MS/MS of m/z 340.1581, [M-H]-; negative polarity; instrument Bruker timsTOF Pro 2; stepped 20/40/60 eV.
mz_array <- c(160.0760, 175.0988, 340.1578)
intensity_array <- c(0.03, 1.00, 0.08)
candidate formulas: C12H28ClN5O2S (+0.4 ppm), C18H20FN5O (+0.6 ppm), C15H29F2NOS2 (-1.4 ppm), C13H23N7O2S (+5.8 ppm), C11H25FN5O4P (+7.5 ppm); 37 CHNOPSFCl formulas within 10 ppm
formula: C18H20FN5O
groups: urea; benzene ring; pyridine; aryl fluoride
smiles: CC(C)c1nnc2ccc(NC(=O)NCCc3cccc(F)c3)cn12
